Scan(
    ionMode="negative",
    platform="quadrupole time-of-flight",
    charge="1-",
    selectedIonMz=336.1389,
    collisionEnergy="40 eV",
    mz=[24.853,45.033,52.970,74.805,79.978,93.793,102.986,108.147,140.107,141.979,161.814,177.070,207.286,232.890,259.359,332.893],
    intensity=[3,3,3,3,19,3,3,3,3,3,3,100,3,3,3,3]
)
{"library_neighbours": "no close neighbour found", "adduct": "[M-H]-", "candidate_formulas": "C16H23N3O3S (+0.5 ppm), C14H25FNO5P (+2.2 ppm), C15H28ClNO3S (-4.9 ppm), C16H20FN3O4 (+7.1 ppm); 47 CHNOPSFCl formulas within 10 ppm", "formula": "C16H23N3O3S", "fragments": "177.070 C6H13N2O2S-", "smiles": "c1ccc2c(c1)CC(NC(=O)N1CCC(CS(N)(=O)=O)CC1)C2", "name": "N-(2,3-dihydro-1H-inden-2-yl)-4-(sulfamoylmethyl)piperidine-1-carboxamide"}
